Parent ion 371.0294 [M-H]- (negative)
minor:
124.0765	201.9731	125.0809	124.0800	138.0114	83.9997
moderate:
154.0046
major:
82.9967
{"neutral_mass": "372.0369", "formula": "C15H17ClN2O3S2", "smiles": "O=S(=O)(c1cc(NCc2cccs2)ccc1Cl)N1CCOCC1", "instrument": "Bruker timsTOF Pro 2", "collision_energy": "40 eV", "ccs": "180.8"}
